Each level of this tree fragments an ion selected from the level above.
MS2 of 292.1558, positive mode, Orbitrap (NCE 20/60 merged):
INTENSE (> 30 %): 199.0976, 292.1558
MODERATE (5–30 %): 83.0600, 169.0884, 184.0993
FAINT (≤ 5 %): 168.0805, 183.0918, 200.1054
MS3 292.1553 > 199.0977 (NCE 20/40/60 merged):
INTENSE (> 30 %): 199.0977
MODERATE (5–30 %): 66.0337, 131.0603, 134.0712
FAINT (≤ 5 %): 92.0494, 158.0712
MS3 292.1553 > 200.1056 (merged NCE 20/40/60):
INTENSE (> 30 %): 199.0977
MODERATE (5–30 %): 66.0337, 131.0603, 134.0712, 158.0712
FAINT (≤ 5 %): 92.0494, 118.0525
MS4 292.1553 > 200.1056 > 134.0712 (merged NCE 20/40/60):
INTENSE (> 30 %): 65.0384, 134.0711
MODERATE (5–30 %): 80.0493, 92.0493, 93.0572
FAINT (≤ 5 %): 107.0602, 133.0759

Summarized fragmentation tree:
C17H18N5+ -(C6H7N)-> C11H11N4+
C17H18N5+ -(C6H6N)-> C11H12N4+
{"adduct": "[M+H]+", "formula": "C17H17N5", "smiles": "Cc1cc(N)nc(Nc2ccc(Nc3ccccc3)cc2)n1"}
